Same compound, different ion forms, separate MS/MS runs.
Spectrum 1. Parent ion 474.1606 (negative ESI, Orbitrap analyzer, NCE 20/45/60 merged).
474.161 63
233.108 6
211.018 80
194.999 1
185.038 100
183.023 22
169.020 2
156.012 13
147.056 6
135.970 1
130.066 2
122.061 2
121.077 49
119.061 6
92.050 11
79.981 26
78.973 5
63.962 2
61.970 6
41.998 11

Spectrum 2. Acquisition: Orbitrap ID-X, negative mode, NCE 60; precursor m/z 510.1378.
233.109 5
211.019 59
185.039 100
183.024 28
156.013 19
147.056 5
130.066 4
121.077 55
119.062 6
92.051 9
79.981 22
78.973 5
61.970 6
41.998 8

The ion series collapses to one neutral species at 475.1679 from 474.1606 as [M-H]-, 475.1684 from 510.1378 as [M+Cl]-.
Q: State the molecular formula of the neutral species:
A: C25H25N5O3S
Q: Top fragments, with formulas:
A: from the [M-H]- precursor, 211.018 C8H7N2O3S-; 185.038 C7H9N2O2S-; 183.023 C7H7N2O2S-; 121.077 C7H9N2-; 79.981 H2NO2S-
Q: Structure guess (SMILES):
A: NS(=O)(=O)c1cccc(CNC(=O)NCc2cn(Cc3ccccc3)nc2-c2ccccc2)c1
